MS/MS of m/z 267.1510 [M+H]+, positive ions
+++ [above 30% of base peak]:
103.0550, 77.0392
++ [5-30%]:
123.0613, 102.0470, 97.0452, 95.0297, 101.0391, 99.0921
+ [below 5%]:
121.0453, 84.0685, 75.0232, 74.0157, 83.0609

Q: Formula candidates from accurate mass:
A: C15H23O2P (+0.6 ppm), C14H19FN2O2 (+2.5 ppm), C12H24FO3P (-3.7 ppm), C13H24ClFO2 (-4.4 ppm), C7H16F2N8O (+8.3 ppm); 12 CHNOPSFCl formulas within 10 ppm
Q: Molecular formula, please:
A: C14H19FN2O2
Q: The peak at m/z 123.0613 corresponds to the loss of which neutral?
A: C6H12N2O2
Q: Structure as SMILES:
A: CC(c1ccc(F)cc1)N1CCN(CC(=O)O)CC1
Q: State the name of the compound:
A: 2-{4-[1-(4-fluorophenyl)ethyl]piperazin-1-yl}acetic acid
Q: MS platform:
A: Bruker timsTOF Pro 2
Q: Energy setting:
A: 60 eV
Q: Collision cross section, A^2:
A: 159.4
